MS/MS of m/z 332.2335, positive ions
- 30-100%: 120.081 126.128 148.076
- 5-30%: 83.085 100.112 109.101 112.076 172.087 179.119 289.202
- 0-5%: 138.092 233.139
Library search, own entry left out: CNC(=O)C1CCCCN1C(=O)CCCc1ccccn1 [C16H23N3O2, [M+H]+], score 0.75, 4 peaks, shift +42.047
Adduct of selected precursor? [M+H]+
Formula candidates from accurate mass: C19H29N3O2 (+0.7 ppm), C9H27F2N9O2 (+2.0 ppm), C14H30ClN7 (+3.3 ppm), C18H34ClNO2 (-4.8 ppm); 12 CHNOPSFCl formulas within 10 ppm
Write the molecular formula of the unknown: C19H29N3O2
Annotation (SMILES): CNC(=O)c1ccc(CN(C)C(=O)C(N)CC2CCCCC2)cc1
Instrument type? Bruker timsTOF Pro 2
Collision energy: 40 eV
CCS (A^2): 190.6
